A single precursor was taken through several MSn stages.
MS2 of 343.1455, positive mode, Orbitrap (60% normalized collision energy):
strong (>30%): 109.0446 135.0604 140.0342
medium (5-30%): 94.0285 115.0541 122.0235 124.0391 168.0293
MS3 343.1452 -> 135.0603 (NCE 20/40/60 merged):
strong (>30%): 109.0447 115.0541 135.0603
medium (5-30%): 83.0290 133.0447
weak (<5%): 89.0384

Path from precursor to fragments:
C19H20FN2O3+ -(C10H12N2O3)-> C9H8F+
1. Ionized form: [M+H]+
2. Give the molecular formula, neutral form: C19H19FN2O3
3. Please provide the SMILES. c1ccc(C(=O)O)nc1C(=O)N1CCCCC1Cc1ccc(F)cc1
